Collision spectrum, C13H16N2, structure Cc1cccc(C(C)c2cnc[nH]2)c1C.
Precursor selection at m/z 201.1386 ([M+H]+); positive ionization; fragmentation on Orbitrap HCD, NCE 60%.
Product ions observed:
# +++ [> 30 %]
68.0496 / 95.0606 [C5H7N2+]
# ++ [5–30 %]
41.0387
# + [≤ 5 %]
67.0418
